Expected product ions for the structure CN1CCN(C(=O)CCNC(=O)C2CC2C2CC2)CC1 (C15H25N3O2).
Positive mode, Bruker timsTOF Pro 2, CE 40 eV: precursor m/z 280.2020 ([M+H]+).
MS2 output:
77.039	7
79.054	40
81.070	100
99.092	7
101.108	89
109.065	50
112.076	16
126.092	7
127.087	11
138.092	5
155.118	38
172.145	6
CCS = 165.2
